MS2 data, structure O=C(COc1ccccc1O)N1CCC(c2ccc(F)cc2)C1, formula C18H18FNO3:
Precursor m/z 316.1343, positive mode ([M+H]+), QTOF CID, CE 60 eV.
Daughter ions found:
77.039 (11, C6H5+), 96.038 (24, C6H5F+), 109.045 (77, C7H6F+), 115.054 (11, C9H7+), 121.045 (32, C8H6F+), 122.051 (97), 133.046 (13, C9H6F+), 135.061 (43, C9H8F+), 136.058 (43, C8H7FN+), 137.064 (100, C8H8FN+), 147.061 (18, C10H8F+), 164.088 (17, C10H11FN+)
CCS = 177.1
